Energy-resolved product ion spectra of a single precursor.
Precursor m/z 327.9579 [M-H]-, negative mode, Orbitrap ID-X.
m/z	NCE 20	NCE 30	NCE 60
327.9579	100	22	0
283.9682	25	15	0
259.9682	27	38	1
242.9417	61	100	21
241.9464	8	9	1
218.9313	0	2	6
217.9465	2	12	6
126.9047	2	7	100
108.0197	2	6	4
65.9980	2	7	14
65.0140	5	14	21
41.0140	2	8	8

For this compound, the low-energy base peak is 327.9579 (C10H7IN3O2-) and the high-energy base peak is 126.9047 (I-).
Q: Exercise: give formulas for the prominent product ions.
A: 283.9682 C9H7IN3-; 126.9047 I-; 65.0140 C3HN2-
Q: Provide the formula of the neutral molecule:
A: C10H8IN3O2
Q: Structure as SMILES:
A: [nH]1c(N)nc(Oc2ccc(I)cc2)cc1=O
Q: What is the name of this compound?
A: 2-amino-6-(4-iodophenoxy)-4-pyrimidinol
